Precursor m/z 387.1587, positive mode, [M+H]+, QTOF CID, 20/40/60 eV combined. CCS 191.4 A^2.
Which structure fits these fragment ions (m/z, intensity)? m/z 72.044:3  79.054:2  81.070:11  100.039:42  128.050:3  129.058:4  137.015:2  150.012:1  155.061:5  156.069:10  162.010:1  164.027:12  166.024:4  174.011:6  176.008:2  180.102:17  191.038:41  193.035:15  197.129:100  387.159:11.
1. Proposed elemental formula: C20H23ClN4O2
2. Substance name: 1-[4-({[3-(3-chlorophenyl)-1H-pyrazol-4-yl]methyl}amino)cyclohexyl]pyrrolidine-2,5-dione
3. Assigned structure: O=C1CCC(=O)N1C1CCC(NCc2c[nH]nc2-c2cccc(Cl)c2)CC1
